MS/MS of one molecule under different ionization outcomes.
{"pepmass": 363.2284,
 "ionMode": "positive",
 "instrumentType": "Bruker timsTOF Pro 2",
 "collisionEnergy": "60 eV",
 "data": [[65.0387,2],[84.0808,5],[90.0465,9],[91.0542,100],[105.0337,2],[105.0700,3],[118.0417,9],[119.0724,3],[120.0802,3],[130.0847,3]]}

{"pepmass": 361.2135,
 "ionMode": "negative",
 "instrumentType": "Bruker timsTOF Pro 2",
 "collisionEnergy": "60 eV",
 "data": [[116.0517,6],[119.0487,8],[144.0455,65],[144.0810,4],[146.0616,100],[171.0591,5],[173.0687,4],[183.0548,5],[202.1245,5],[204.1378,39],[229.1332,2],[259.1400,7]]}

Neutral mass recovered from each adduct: 362.2211 from 363.2284 as [M+H]+, 362.2208 from 361.2135 as [M-H]-.
Elemental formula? C20H30N2O4. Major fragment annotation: from the [M-H]- precursor, 202.1245 C13H16NO-, 171.0591 C10H7N2O-, 146.0616 C9H8NO-, 144.0455 C9H6NO-, 116.0517 C8H6N-. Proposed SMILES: CCC(C)N(CC(=O)O)C(=O)c1ccc(CN2CC(C)OC(C)C2)cc1.
